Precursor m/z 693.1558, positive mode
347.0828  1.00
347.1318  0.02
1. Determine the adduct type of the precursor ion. [2M+H]+
2. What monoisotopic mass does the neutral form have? 346.0754
3. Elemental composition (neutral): C14H19ClN2O4S
4. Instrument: Bruker timsTOF Pro 2
5. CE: 20 eV
6. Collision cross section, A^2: 249.4
